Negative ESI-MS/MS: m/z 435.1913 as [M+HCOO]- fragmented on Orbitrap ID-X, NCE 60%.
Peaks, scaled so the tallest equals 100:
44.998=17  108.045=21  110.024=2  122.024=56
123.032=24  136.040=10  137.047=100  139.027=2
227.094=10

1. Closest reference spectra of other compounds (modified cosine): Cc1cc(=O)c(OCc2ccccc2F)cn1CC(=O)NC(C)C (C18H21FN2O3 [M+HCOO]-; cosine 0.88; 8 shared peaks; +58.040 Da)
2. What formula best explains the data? C24H26N2O3
3. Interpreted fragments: 137.047 C7H7NO2-; 136.040 C7H6NO2-; 123.032 C6H5NO2-; 122.024 C6H4NO2-; 108.045 C6H6NO-
4. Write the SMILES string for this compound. Cc1cc(=O)c(OCc2ccc(C)cc2)cn1CC(=O)NCCc1ccccc1
